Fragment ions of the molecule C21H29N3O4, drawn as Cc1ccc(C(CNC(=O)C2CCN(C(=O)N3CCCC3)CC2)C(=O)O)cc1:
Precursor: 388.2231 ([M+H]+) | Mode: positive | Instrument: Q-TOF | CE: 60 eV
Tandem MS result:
# ProductMz RA Ion
1 67.0546 0.04 C5H7+
2 77.0394 0.11 C6H5+
3 84.0814 0.56 C5H10N+
4 91.0550 0.24 C7H7+
5 93.0706 0.35 C7H9+
6 94.0670 0.13 C6H8N+
7 98.0605 0.26 C5H8NO+
8 105.0708 0.07 C8H9+
9 110.0603 0.04 C6H8NO+
10 112.0761 0.38 C6H10NO+
11 115.0547 0.28 C9H7+
12 117.0700 1.00 C9H9+
13 119.0735 0.05 C8H9N+
14 121.0651 0.24 C8H9O+
15 128.0713 0.09 C6H10NO2+
16 132.0811 0.05 C9H10N+
17 134.0968 0.36 C9H12N+
18 142.0656 0.09 C10H8N+
19 145.0652 0.07 C10H9O+
20 160.0762 0.04 C10H10NO+
CCS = 191.6
